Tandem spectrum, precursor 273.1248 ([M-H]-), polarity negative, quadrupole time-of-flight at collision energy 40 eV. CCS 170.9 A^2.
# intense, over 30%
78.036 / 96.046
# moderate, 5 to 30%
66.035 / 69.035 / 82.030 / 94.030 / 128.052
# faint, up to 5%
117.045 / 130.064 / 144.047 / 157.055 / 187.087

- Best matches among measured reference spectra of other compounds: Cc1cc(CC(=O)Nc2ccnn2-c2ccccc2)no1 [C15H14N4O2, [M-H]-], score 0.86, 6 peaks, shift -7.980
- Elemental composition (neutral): C15H18N2O3
- Interpreted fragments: 96.046 C5H6NO-; 82.030 C4H4NO-; 78.036 C5H4N-
- Anyone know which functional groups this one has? amide, benzene ring
- Name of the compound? N-[4-(ethoxymethyl)phenyl]-2-(5-methyl-1,2-oxazol-3-yl)acetamide
- Tentative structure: CCOCc1ccc(NC(=O)Cc2cc(C)on2)cc1
